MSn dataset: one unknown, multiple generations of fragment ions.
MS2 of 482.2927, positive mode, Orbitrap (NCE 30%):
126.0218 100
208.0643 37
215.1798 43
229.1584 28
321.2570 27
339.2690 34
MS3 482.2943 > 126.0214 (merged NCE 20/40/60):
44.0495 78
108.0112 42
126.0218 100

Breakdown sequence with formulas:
C26H44NO5S+ -(C24H36O2)-> C2H8NO3S+
- Adduct: [M+H-H2O]+
- Formula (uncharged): C26H45NO6S
- How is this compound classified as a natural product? Terpenoids; Steroids; Cholane steroids
- Predicted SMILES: CC(CCC(=O)NCCS(=O)(=O)O)C1CCC2C3CCC4CC(O)CCC4(C)C3CC(O)C12C
- So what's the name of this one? Taurodeoxycholic acid
